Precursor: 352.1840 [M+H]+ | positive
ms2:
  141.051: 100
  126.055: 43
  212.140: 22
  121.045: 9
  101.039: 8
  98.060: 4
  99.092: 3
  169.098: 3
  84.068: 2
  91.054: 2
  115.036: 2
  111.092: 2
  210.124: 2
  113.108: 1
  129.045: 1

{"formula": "C18H23F2N3O2", "precursor_ion": "C18H24F2N3O2+", "fragments": "212.140 C10H18N3O2+, 141.051 C8H7F2+, 126.055 C6H8NO2+", "diagnostic_ions": "91.054 = benzyl/tropylium", "rdbe": "8", "smiles": "C(CN1C(=O)CCC1=O)N1CCN(C(C)c2ccc(F)c(F)c2)CC1", "instrument": "Bruker timsTOF Pro 2", "collision_energy": "40 eV", "ccs": "186.1"}
